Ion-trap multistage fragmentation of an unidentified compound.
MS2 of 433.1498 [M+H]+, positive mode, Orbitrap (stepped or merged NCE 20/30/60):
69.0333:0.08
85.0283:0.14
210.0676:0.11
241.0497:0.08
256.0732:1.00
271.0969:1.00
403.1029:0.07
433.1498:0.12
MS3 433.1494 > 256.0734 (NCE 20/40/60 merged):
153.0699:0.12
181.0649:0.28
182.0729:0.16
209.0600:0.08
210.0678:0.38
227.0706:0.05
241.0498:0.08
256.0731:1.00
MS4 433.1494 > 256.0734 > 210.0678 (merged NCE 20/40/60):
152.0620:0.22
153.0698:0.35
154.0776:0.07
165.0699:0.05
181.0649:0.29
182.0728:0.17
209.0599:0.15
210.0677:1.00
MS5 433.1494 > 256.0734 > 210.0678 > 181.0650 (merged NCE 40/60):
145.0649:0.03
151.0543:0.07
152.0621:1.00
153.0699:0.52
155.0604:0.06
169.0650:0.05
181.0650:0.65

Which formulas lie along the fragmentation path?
C22H25O9+ -(C7H13O5)-> C15H12O4+ -(CH2O2)-> C14H10O2+ -(CHO)-> C13H9O+
Formula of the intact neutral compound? C22H24O9. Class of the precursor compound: Benzenoids > Anthracenes. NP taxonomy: Polyketides; Polycyclic aromatic polyketides. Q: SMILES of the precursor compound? COc1c(O)ccc2c1C(=O)c1c(O)cc(C)cc1C2C1OC(CO)C(O)C(O)C1O. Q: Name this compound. Homonataloin B.
